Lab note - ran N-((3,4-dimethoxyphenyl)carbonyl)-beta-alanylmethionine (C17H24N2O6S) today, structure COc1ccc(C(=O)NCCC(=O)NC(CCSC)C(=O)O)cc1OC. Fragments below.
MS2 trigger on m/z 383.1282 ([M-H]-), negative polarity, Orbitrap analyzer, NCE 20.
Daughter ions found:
# m/z	Intensity %
46.995	10
148.042	60
158.063	9
180.065	32
202.053	50
291.133	9
339.136	10
383.126	100
